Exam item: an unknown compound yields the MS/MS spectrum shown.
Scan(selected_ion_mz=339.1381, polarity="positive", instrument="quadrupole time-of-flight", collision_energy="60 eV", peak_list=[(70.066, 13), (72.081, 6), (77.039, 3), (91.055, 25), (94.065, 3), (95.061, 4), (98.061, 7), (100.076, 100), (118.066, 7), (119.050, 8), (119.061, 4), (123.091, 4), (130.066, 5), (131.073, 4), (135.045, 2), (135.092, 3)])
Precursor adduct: [M+H]+. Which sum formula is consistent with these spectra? C16H22N2O4S. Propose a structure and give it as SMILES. O=S(=O)(c1cccc2c1OCC2)N1CC(CN2CCOCC2)C1.
